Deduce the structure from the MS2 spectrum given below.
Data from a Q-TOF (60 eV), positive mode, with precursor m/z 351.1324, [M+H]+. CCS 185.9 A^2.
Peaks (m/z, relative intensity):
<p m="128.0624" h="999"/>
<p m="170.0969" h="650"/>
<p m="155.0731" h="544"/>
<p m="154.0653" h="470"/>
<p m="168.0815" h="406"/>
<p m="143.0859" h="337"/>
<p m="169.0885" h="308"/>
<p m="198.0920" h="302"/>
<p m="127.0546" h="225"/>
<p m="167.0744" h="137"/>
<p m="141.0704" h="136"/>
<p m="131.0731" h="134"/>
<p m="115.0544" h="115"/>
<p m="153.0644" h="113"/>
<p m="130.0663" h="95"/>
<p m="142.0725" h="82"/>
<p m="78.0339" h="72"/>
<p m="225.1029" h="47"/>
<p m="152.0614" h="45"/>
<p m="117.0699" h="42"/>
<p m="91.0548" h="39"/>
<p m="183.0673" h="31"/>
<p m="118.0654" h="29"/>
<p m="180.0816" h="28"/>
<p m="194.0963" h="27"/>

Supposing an [M+H]+ ion, M works out to 351.1324 - 1.0073 = 350.1251 Da.
Formula: C18H17F3N2O2, +2.6 ppm, RDBE 10 (one of 88 candidates at 10 ppm).
Annotated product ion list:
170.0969 C12H12N+, loss of C6H6F3NO2
169.0885 C12H11N+, loss of C6H7F3NO2
155.0731 C11H9N+, loss of C7H9F3NO2
154.0653 C11H8N+, loss of C7H10F3NO2
152.0614 C12H8+, loss of C6H10F3N2O2
91.0548 C7H7+, loss of C11H11F3N2O2
78.0339 C5H4N+, loss of C13H14F3NO2
Cleaved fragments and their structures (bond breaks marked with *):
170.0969 *c1cncc(-c2ccc(C)cc2)c1
169.0885 *c1cncc(-c2ccc(C)cc2)c1
155.0731 *c1ccc(-c2cncc(*)c2)cc1
154.0653 *c1ccc(-c2cncc(*)c2)cc1
ID: C(=O)(c1cncc(-c2ccc(C)cc2)c1)N1CCC(O)(C(F)(F)F)C1  FORMULA: C18H17F3N2O2
